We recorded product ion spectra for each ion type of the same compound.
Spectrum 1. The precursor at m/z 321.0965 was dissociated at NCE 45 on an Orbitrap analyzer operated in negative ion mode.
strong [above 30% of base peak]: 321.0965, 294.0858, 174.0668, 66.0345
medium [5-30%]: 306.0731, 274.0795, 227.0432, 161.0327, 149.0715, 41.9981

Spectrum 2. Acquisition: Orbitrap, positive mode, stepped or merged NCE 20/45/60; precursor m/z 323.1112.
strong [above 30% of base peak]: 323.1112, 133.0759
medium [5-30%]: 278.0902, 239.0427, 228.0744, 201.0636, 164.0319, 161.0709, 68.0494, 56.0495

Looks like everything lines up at 322.1038 from 321.0965 as [M-H]-; 322.1039 from 323.1112 as [M+H]+ neutral.
formula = C15H13F3N4O
fragments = from the [M+H]+ precursor, 161.0709 C9H9N2O+; 133.0759 C8H9N2+
smiles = O=c1[nH]c(C2CC2)nc2c1CN(c1ccc(C(F)(F)F)cn1)C2
